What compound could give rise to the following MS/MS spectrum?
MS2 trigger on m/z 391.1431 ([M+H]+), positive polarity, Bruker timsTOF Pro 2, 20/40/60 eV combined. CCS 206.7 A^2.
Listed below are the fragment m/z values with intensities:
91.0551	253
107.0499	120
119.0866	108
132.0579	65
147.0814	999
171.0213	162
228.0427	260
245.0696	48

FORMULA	C20H23ClN2O4
SMILES	COc1cc(CNC2CCCOc3ccccc32)cc(Cl)c1OCC(N)=O
